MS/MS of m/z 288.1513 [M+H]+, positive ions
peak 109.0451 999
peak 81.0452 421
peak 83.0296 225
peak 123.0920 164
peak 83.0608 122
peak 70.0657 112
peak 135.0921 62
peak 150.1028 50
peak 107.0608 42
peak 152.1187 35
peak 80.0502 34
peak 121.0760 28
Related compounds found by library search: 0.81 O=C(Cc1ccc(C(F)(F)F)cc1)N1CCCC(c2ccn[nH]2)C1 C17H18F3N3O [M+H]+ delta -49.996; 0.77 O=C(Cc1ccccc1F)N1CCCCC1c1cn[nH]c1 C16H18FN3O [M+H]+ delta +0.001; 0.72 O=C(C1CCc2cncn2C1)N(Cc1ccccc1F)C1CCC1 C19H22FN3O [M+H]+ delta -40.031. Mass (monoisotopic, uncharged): 287.1434. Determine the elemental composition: C16H18FN3O. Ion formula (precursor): C16H19FN3O+. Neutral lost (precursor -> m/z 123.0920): C9H8FNO. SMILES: O=C(Cc1cccc(F)c1)N1CCCC(c2ccn[nH]2)C1. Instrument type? Bruker timsTOF Pro 2. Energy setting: 60 eV. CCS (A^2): 160.7.
